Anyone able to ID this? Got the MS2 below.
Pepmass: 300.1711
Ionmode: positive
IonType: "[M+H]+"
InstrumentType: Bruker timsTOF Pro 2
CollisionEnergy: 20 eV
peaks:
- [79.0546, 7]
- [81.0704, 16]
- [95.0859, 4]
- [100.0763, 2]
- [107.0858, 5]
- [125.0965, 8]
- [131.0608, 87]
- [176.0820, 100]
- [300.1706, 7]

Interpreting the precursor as [M+H]+ gives M = 300.1711 - 1.0073, i.e. 299.1638 Da.
Elemental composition C17H21N3O2 (+1.5 ppm, RDBE 9), picked from 23 formulas within 10 ppm.
Peak-by-peak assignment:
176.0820 C9H10N3O+, loss of C8H12O
131.0608 C8H7N2+, loss of C9H15NO2
125.0965 C8H13O+, loss of C9H9N3O
81.0704 C6H9+, loss of C11H13N3O2
79.0546 C6H7+, loss of C11H15N3O2
Substructure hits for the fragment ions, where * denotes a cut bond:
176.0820 *NC(=O)CNc1ccc(C#N)cc1
131.0608 *CNc1ccc(C#N)cc1
125.0965 *C1(CC=C)CCOCC1
79.0546 *c1ccc(*)cc1
What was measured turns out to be C=CCC1(NC(=O)CNc2ccc(C#N)cc2)CCOCC1, i.e. C17H21N3O2.
